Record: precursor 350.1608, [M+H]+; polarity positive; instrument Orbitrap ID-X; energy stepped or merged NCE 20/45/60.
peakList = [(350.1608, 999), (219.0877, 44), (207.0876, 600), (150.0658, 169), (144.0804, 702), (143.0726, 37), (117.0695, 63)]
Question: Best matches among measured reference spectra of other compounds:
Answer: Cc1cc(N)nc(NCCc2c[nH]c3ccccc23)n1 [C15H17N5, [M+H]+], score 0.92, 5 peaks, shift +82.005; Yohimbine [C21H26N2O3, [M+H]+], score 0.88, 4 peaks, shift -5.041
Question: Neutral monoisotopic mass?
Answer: 349.1539
Question: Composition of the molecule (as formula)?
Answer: C19H19N5O2
Question: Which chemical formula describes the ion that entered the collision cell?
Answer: C19H20N5O2+
Question: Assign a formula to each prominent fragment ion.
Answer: 219.0877 C10H11N4O2+, 207.0876 C9H11N4O2+, 150.0658 C7H8N3O+, 144.0804 C10H10N+, 143.0726 C10H9N+
Question: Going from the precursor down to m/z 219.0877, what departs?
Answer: C9H9N
Question: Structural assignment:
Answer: Cn1c(=O)c2c(NCCc3c[nH]c4ccccc34)ccnc2n(C)c1=O
